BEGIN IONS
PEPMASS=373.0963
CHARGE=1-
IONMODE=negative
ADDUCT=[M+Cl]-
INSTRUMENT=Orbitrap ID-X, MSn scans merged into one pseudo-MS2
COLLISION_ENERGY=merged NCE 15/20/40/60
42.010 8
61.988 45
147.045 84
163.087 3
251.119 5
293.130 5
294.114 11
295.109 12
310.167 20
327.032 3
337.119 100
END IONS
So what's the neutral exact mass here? 338.1267. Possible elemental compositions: C10H20FN6O4P (+0.4 ppm), C9H22ClF3N6S (+0.5 ppm), C19H18N2O4 (+0.7 ppm), C15H25F2O2PS (-3.5 ppm), C22H17F3 (-4.0 ppm); 34 CHNOPSFCl formulas within 5 ppm. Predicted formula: C19H18N2O4. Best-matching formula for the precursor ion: C19H18ClN2O4-. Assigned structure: CCC(=O)Nc1ccc(NC(=O)CC2OC(=O)c3ccccc32)cc1.
